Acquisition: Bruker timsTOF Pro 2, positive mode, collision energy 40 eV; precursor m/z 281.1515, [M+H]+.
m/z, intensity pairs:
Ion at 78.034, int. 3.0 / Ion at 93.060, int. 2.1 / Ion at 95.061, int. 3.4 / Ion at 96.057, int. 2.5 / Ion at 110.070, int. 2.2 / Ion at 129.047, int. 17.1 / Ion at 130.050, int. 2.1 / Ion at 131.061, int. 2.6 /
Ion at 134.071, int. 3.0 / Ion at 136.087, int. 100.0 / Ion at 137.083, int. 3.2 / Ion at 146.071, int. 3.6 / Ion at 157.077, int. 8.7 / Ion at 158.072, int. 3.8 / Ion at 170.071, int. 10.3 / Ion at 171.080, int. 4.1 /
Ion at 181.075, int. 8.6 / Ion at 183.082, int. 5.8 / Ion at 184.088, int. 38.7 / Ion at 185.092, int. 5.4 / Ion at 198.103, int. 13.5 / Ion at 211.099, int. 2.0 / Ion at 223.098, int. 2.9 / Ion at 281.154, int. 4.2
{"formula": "C15H16N6", "name": "N-{2-methyl-5H,6H,7H,8H-[1,2,4]triazolo[1,5-a]pyridin-6-yl}quinoxalin-2-amine", "smiles": "Cc1nc2n(n1)CC(Nc1cnc3ccccc3n1)CC2"}
